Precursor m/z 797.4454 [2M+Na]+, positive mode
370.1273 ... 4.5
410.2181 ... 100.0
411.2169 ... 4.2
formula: C20H29N5O3
precursor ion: C40H58N10NaO6+
smiles: COc1cccc(C(CNC(=O)Nc2cnn(CC3CCCO3)c2)N(C)C)c1
instrument: Bruker timsTOF Pro 2
collision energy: 20 eV
ccs: 274.4
